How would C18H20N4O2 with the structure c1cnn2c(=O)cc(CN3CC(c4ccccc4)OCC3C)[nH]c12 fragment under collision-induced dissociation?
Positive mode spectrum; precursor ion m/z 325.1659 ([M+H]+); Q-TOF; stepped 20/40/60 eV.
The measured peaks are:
91.055 / 4.2% C7H7+, 118.065 / 3.5% C8H8N+, 119.073 / 5.0% C8H9N+, 120.056 / 9.8% C6H6N3+, 129.070 / 3.4% C10H9+, 146.097 / 6.6% C10H12N+, 147.068 / 3.7% C7H7N4+, 148.054 / 15.5%, 156.082 / 3.4% C11H10N+, 160.113 / 3.1% C11H14N+, 190.123 / 3.6% C12H16NO+, 205.109 / 36.6% C10H13N4O+, 242.118 / 4.1%, 267.125 / 10.1% C15H15N4O+, 325.166 / 100.0% C18H21N4O2+
CCS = 180.3
